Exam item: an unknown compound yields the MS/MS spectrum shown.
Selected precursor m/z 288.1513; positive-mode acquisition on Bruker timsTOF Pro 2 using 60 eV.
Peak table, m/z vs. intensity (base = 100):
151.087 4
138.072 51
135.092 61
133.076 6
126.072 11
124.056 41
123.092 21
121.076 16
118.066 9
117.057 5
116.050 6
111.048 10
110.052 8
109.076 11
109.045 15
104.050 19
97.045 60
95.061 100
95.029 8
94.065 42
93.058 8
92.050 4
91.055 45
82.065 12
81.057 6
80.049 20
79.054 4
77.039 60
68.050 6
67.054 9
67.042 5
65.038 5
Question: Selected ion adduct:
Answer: [M+H]+
Question: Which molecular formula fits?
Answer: C16H18FN3O
Question: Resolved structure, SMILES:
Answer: Cc1ccc(F)c(NC(=O)C2CCc3cnc(C)n3C2)c1
